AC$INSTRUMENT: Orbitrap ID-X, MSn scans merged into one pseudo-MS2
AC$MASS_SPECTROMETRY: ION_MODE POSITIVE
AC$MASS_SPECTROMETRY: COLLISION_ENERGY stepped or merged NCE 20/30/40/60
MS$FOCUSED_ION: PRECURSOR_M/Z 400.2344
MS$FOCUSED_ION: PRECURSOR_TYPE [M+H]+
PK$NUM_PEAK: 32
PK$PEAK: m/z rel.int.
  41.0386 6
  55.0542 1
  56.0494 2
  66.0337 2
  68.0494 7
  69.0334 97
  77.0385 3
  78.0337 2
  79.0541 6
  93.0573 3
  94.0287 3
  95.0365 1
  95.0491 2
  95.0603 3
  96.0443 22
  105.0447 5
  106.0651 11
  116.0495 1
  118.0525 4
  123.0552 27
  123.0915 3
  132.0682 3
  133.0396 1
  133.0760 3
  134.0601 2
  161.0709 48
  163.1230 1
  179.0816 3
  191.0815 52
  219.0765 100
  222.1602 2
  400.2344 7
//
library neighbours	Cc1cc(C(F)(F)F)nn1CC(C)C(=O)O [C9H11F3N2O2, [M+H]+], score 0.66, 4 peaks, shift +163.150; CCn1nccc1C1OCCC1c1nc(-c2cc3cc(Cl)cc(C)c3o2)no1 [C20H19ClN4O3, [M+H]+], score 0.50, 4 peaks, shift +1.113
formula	C21H29N5O3
precursor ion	C21H30N5O3+
fragments	219.0765 C11H11N2O3+, 191.0815 C10H11N2O2+, 161.0709 C9H9N2O+, 123.0552 C6H7N2O+, 106.0651 C7H8N+, 96.0443 C5H6NO+, 69.0334 C4H5O+, 68.0494 C4H6N+
smiles	Cc1nn(C)c(C)c1CCCN(C)C(=O)COc1ccc(NC(=O)C2CC2)cn1
name	N-[6-({METHYL[3-(1,3,5-TRIMETHYL-1H-PYRAZOL-4-YL)PROPYL]CARBAMOYL}METHOXY)PYRIDIN-3-YL]CYCLOPROPANECARBOXAMIDE
